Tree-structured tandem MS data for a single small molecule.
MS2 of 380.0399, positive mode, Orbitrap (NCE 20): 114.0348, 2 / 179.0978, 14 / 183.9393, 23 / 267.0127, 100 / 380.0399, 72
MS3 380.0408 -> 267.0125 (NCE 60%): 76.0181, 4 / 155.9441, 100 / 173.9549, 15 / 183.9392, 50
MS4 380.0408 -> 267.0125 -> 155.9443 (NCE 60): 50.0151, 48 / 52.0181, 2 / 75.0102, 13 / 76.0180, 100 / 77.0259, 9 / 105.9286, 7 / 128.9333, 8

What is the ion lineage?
C16H16BrFN3O2+ -(C5H4FNO)-> C11H12BrN2O+ -(C6H9NO)-> C5H3BrN+
1. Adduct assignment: [M+H]+
2. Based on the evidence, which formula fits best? C16H15BrFN3O2
3. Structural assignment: O=C(c1cncc(Br)c1)N1CCC(COc2ccc(F)cn2)C1
